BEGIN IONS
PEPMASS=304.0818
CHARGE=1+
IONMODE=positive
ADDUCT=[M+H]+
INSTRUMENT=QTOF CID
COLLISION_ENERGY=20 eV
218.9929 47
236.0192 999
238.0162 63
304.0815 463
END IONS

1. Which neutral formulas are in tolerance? C13H15F2NO3S (+1.5 ppm), C10H14ClF4N3O (-5.4 ppm), C15H14ClN3O2 (-9.7 ppm); 49 CHNOPSFCl formulas within 10 ppm
2. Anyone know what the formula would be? C13H15F2NO3S
3. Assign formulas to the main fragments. 236.0192 C8H8F2NO3S+; 218.9929 C8H5F2O3S+
4. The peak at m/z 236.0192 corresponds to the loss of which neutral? C5H8
5. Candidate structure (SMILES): CS(=O)(=O)c1ccc(F)c(C(=O)NC2CCCC2)c1F
